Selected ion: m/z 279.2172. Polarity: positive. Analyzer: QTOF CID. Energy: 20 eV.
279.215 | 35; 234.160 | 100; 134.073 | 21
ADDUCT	[M+H]+
FORMULA	C15H26N4O
PRECURSOR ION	C15H27N4O+
FRAGMENTS	234.160 C13H20N3O+, 134.073 C7H8N3+
RDBE	5
SMILES	CC(C)CC(CN(C)C)NC(=O)C1CC1c1c[nH]cn1
